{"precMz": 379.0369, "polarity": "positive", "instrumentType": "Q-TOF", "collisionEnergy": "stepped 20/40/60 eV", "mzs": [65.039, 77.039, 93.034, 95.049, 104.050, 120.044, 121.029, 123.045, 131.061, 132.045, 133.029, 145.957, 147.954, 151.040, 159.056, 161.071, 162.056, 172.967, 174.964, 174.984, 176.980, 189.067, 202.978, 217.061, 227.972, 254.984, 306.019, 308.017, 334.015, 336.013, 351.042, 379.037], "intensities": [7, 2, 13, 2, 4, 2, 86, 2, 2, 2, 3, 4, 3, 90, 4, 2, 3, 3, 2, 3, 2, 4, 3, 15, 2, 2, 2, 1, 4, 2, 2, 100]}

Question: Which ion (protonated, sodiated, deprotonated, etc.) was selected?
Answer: [M+H]+
Question: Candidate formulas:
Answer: C20H11O6P (+0.8 ppm), C16H12Cl2N4O3 (+2.6 ppm), C10H17F2N2O5PS2 (+3.1 ppm); 206 CHNOPSFCl formulas within 10 ppm
Question: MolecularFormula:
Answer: C16H12Cl2N4O3
Question: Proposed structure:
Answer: O=C(Nc1cnn(-c2ncc(Cl)cc2Cl)c1)c1occ2c1CCOC2
